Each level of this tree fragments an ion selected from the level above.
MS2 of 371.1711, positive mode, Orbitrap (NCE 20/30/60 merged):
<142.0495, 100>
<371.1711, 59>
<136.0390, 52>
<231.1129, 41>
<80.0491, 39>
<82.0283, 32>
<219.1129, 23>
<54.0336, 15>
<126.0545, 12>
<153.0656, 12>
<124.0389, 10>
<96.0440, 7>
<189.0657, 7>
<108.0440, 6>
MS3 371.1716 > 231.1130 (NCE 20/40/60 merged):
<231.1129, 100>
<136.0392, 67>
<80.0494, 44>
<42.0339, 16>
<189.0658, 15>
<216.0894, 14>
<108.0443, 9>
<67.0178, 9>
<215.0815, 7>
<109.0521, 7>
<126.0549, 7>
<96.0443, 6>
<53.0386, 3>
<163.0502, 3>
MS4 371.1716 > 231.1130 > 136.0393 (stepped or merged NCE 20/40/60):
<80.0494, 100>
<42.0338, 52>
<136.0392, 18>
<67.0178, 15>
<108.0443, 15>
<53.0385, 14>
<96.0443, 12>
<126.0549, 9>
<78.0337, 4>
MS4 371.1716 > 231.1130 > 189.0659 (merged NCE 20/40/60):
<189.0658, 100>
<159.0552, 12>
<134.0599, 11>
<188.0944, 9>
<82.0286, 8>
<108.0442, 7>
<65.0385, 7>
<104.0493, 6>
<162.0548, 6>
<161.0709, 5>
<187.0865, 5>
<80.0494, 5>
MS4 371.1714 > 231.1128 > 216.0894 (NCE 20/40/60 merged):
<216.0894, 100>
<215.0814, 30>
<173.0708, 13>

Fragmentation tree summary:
C19H23N4O4+ -(C6H8N2O2)-> C13H15N2O2+ -(C6H9N)-> C7H6NO2+
C19H23N4O4+ -(C6H8N2O2)-> C13H15N2O2+ -(C3H6)-> C10H9N2O2+
C19H23N4O4+ -(C6H8N2O2)-> C13H15N2O2+ -(CH3)-> C12H12N2O2+
Precursor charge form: [M+H]+
Predicted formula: C19H22N4O4
SMILES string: Cc1nc(C(=O)N2CC3(CCN(C(=O)c4ccn(C)c(=O)c4)C3)C2)c(C)o1
